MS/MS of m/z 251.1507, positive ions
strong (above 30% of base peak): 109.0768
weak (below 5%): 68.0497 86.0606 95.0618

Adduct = [M+H]+
Neutral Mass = 250.1430
Candidate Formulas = C12H18N4O2 (+1.8 ppm), C9H19FN4O3 (-2.8 ppm), C7H19ClN8 (+5.2 ppm), C11H23ClN2O2 (-5.5 ppm); 7 CHNOPSFCl formulas within 10 ppm
Formula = C12H18N4O2
Smiles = Cc1n[nH]c(C)c1CC(=O)N1CCN(C)C(=O)C1
Instrument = Bruker timsTOF Pro 2
Collision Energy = 60 eV
Ccs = 161.0
